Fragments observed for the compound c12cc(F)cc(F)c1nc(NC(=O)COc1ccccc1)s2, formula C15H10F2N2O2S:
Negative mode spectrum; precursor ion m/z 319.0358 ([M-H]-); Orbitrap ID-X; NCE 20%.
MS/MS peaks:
W [up to 5%]: 261.0292; 185.9821
M [5 to 30%]: 184.9980
S [over 30%]: 319.0346
